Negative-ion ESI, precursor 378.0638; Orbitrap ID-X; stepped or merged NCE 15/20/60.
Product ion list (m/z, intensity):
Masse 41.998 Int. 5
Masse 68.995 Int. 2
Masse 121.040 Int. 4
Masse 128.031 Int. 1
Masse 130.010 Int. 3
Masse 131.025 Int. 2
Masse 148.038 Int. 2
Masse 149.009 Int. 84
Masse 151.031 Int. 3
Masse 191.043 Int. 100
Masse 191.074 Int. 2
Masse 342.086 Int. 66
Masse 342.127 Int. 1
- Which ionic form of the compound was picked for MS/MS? [M+Cl]-
- Interpret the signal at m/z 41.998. CNO-
- What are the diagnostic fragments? 41.998 = cyanate
- So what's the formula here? C15H13F4N3O2
- functional_groups: amide; benzene ring; trifluoromethyl; aryl fluoride
- Structure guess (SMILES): Cc1ccc(F)cc1NC(=O)C(C)n1nc(C(F)(F)F)ccc1=O
